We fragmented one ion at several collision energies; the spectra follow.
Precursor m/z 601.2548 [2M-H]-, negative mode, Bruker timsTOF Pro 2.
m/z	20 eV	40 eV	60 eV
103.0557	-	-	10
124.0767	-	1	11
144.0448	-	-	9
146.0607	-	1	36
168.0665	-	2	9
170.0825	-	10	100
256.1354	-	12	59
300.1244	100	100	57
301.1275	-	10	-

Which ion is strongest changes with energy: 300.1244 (C17H18NO4-) at the low end, 170.0825 (C8H12NO3-) at the high end.
1. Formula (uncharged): C17H19NO4
2. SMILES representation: O=C(C1Cc2ccccc21)N1CC2COCCC2(C(=O)O)C1
